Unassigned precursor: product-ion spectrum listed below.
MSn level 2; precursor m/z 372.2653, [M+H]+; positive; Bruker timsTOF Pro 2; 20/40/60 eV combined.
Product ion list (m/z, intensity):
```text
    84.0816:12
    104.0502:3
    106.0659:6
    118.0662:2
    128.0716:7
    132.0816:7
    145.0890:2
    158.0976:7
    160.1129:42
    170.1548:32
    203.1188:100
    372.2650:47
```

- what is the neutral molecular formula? C22H33N3O2
- Structural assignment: O=C(NC1CCN(c2ccccc2)CC1)N1CCC(OC2CCCC2)CC1
- Proper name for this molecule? 4-(cyclopentyloxy)-N-(1-phenylpiperidin-4-yl)piperidine-1-carboxamide
